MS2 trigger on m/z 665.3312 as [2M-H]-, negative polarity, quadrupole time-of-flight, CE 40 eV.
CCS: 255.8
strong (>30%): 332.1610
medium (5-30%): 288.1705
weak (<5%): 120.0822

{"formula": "C17H23N3O4", "fragments": "332.1610 C17H22N3O4-, 288.1705 C16H22N3O2-", "smiles": "CC(C)(C(=O)NC1CCCCN(CC(=O)O)C1=O)c1cccnc1", "name": "2-{3-[2-methyl-2-(pyridin-3-yl)propanamido]-2-oxoazepan-1-yl}acetic acid"}
